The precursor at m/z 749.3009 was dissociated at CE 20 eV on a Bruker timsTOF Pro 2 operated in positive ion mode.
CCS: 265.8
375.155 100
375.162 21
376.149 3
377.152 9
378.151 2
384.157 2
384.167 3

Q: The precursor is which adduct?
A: [2M+H]+
Q: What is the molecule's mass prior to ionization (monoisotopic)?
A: 374.1476
Q: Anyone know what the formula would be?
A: C17H24F2N2O3S
